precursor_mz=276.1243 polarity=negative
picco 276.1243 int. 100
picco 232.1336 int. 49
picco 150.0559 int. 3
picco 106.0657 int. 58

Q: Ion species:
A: [M-H]-
Q: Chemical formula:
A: C15H19NO4
Q: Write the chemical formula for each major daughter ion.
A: 232.1336 C14H18NO2-, 150.0559 C8H8NO2-, 106.0657 C7H8N-
Q: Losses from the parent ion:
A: CO2 (carbon dioxide) to 232.1336
Q: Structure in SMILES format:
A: Cc1cc(NC(=O)C2CCOC(C)C2)ccc1C(=O)O
Q: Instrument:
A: Bruker timsTOF Pro 2
Q: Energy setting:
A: 20/40/60 eV combined
Q: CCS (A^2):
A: 181.7
